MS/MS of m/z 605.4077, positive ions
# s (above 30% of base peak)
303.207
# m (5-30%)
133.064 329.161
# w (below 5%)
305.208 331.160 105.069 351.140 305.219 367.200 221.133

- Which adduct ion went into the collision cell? [2M+H]+
- Monoisotopic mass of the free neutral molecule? 302.1994
- What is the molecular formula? C18H26N2O2
- For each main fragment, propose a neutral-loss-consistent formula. 303.207 C18H27N2O2+, 133.064 C9H9O+
- Contained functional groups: amide; tertiary amine; benzene ring; piperazine
- Structure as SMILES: Cc1ccc(C(=O)N2CCN(C3CCOCC3)CC2)c(C)c1
- Instrument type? Bruker timsTOF Pro 2
- Which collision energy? 20/40/60 eV combined
- CCS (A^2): 255.4
